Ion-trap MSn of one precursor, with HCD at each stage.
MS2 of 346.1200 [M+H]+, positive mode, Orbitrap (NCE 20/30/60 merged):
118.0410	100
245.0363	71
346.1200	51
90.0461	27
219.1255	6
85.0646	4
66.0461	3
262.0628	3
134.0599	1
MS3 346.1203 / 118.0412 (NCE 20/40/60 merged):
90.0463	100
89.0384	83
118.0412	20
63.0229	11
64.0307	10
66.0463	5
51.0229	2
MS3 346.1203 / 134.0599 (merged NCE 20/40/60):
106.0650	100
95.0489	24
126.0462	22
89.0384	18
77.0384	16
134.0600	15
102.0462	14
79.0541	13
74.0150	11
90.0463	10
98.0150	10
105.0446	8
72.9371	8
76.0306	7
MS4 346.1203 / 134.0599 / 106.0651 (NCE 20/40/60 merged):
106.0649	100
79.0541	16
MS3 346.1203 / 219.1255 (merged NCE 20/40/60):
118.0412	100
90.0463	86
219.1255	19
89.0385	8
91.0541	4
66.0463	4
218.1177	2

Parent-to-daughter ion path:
C19H21ClNO3+, minus C11H13ClO2 gives C8H8NO+, minus CO gives C7H8N+
C19H21ClNO3+, minus C6H4ClO gives C13H17NO2+
FORMULA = C19H20ClNO3
SMILES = O=C(NCC1CCCO1)c1ccc(COc2ccc(Cl)cc2)cc1
